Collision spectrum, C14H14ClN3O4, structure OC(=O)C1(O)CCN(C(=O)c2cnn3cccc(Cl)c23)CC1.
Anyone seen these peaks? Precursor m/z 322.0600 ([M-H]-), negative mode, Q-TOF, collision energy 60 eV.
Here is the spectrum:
```
69.035 52%
98.062 10%
115.029 74%
117.046 40%
144.068 21%
151.006 100%
158.036 49%
240.079 13%
```
CCS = 176.5
